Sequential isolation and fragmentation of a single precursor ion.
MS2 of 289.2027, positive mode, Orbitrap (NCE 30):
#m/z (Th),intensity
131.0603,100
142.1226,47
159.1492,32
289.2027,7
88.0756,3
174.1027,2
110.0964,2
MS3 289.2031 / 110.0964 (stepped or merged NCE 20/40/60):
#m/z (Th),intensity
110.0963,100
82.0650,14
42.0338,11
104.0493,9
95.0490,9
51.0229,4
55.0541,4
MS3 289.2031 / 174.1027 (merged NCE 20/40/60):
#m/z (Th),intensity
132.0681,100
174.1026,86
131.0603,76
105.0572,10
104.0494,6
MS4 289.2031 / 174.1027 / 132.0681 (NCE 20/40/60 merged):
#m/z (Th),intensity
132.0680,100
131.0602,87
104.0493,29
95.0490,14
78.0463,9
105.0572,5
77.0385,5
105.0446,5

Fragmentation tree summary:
C16H25N4O+, minus C9H13N3O gives C7H12N+
C16H25N4O+, minus C6H13NO gives C10H12N3+, minus C2H4N gives C8H8N2+
1. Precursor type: [M+H]+
2. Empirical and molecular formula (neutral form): C16H24N4O
3. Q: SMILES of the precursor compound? COCCN1CCC(NCc2ccc3nc[nH]c3c2)CC1
4. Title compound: N-[(1H-1,3-benzodiazol-5-yl)methyl]-1-(2-methoxyethyl)piperidin-4-amine
